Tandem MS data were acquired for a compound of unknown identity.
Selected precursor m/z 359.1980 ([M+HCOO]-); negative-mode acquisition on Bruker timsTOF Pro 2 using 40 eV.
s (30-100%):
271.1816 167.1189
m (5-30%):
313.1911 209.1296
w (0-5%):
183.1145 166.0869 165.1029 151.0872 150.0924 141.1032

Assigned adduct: [M+HCOO]-. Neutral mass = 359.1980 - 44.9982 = 314.1998 Da.
Formula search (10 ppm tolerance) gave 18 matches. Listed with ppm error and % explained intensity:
C12H26N8S -1.0 ppm, 100%
C19H26N2O2 +1.2 ppm, 100%
C15H22N8 +9.7 ppm, 100%
Explained-intensity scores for C19H26N2O2 and C15H22N8 are indistinguishable; the molecular formula is C19H26N2O2 (+1.2 ppm, RDBE 8).
Can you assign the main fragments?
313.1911 C19H25N2O2-, loss of formic acid from the adduct (CH2O2)
271.1816 C17H23N2O-, loss of C3H4O3
209.1296 C11H17N2O2-, loss of C9H10O2
167.1189 C9H15N2O-, loss of C11H12O3
141.1032 C7H13N2O-, loss of C13H14O3
Everything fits O=C(NC1CC(c2ccccc2)C1)C(CC1CCC1)NC(C)=O, a C19H26N2O2 molecule.
